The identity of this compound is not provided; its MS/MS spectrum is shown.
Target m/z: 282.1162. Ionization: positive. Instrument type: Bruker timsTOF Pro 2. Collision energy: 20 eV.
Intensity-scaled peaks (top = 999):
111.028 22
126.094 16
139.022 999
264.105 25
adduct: [M+H]+
formula: C14H19NO3S
groups: carboxylic acid; amide; thiophene
smiles: CCc1ccsc1C(=O)N(CC(C)C(=O)O)C1CC1
